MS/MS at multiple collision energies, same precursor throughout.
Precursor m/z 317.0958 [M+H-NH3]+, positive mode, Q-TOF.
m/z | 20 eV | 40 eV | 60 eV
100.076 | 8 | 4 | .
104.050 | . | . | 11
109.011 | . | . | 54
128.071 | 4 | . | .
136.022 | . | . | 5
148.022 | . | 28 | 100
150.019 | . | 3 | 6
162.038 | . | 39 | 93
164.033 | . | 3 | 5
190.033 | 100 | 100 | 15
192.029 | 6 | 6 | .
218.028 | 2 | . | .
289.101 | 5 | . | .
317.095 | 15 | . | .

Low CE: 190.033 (C10H8NOS+) most intense. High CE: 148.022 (C8H6NS+) most intense.
1. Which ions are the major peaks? 190.033 C10H8NOS+; 162.038 C9H8NS+; 148.022 C8H6NS+; 109.011 C6H5S+; 104.050 C7H6N+
2. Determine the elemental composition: C16H19N3O3S
3. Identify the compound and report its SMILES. CC(C)(CNC(=O)C12CCC(=O)N1c1ccccc1S2)C(N)=O
